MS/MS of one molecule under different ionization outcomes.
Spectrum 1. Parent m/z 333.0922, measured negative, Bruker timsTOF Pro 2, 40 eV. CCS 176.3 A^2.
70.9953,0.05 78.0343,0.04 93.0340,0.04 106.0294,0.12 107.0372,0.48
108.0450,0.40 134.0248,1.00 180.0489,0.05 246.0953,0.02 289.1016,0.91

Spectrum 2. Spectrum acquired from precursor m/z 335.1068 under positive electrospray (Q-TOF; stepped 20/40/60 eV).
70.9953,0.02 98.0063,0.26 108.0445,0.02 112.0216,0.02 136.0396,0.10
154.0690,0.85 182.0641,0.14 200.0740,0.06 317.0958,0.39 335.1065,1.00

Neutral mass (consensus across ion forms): 334.0995 from 333.0922 as [M-H]-; 334.0995 from 335.1068 as [M+H]+
Write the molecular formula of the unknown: C16H18N2O4S. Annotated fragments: from the [M+H]+ precursor, 317.0958 C16H17N2O3S+; 182.0641 C9H12NOS+; 154.0690 C8H12NS+; 136.0396 C7H6NO2+; 98.0063 C4H4NS+. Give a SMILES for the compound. CC(C)(C)c1nc(CC(=O)Nc2ccc(O)c(C(=O)O)c2)cs1.
